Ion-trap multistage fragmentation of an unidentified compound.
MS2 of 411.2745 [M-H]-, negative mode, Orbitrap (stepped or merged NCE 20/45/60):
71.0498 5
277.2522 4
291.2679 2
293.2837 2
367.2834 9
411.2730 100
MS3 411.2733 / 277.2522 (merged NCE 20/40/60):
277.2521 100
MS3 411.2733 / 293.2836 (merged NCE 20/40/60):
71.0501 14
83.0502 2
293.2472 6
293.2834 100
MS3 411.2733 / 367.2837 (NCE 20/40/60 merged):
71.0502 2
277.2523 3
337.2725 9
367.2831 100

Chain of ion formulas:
C23H39O6-, minus C4H6O5 gives C19H33O-
C23H39O6-, minus C3H2O5 gives C20H37O-
C23H39O6-, minus CO2 gives C22H39O4-
Question: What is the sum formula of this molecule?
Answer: C23H40O6
Question: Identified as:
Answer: (2Z)-2-[(E)-11-hydroxy-6-(hydroxymethyl)-2,4,8,10-tetramethyldodec-2-enylidene]-4-methylpentanedioic acid
Question: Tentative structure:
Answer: CC(=CC(C)CC(CO)CC(C)CC(C)C(C)O)C=C(CC(C)C(=O)O)C(=O)O
